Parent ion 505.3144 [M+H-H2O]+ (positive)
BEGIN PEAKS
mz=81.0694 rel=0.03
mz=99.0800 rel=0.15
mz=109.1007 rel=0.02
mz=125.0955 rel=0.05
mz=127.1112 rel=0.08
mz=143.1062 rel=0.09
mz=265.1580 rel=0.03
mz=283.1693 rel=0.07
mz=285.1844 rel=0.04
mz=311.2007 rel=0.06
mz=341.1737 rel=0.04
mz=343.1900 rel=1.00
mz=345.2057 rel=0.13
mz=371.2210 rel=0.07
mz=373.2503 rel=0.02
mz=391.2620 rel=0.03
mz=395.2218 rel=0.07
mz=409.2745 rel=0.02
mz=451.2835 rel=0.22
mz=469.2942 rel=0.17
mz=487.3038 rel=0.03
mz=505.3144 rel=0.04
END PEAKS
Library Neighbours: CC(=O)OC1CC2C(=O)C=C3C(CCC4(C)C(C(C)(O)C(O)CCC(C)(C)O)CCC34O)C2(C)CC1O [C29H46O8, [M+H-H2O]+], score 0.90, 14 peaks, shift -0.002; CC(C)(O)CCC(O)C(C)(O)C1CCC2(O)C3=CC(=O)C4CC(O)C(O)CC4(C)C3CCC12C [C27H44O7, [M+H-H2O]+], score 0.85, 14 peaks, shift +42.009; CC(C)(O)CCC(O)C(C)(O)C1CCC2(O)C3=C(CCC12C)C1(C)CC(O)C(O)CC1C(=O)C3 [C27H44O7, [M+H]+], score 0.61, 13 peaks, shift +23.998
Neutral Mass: 522.3193
Formula: C29H46O8
Fragments: 469.2942 C29H41O5+; 451.2835 C29H39O4+; 343.1900 C21H27O4+
Neutral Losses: H4O2 (two waters) to 469.2942
Class: Steroids and steroid derivatives
Np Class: Terpenoids > Steroids
Groups: ester, ketone, alcohol, steroid-type tetracycle
Smiles: CC(=O)OC1CC2(C)C(CC1O)C(=O)C=C1C2CCC2(C)C(C(C)(O)C(O)CCC(C)(C)O)CCC12O
Name: 2-O-Acetyl-20-hydroxyecdysone
Main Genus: Rhaponticum
Instrument: Orbitrap ID-X
Collision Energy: NCE 20
